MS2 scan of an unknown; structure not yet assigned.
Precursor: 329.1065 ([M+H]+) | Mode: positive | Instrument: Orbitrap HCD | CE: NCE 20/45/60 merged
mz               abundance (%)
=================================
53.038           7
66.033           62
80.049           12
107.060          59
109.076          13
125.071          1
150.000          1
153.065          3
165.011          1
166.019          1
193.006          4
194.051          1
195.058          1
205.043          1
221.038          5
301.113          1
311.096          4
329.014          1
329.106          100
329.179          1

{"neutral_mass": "328.0994", "precursor_ion": "C16H17N4O2S+", "fragments": "221.038 C10H9N2O2S+; 109.076 C6H9N2+; 107.060 C6H7N2+", "formula": "C16H16N4O2S", "rdbe": "11", "groups": "amide, benzene ring, thiazole, pyrimidine", "smiles": "CCOc1ccc2nc(NC(=O)c3ncnc(C)c3C)sc2c1"}
